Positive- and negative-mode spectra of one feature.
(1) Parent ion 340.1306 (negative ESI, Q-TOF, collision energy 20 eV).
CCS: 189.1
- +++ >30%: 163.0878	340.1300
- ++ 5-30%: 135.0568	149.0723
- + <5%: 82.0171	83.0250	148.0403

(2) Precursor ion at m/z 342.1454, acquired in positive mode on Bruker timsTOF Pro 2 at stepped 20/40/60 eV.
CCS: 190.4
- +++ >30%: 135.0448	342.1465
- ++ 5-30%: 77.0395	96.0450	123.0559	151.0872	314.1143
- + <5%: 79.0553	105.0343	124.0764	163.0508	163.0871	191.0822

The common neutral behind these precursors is 341.1379 from 340.1306 as [M-H]-; 341.1381 from 342.1454 as [M+H]+.
Formula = C18H19N3O4
Fragments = from the [M-H]- precursor, 163.0878 C9H11N2O-; 149.0723 C8H9N2O-; 135.0568 C7H7N2O-
Smiles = O=C(Cn1cnc(C2CCC2)cc1=O)NCc1ccc2c(c1)OCO2
Name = N-[(1,3-dioxaindan-5-yl)methyl]-2-(4-cyclobutyl-6-oxo-1,6-dihydropyrimidin-1-yl)acetamide
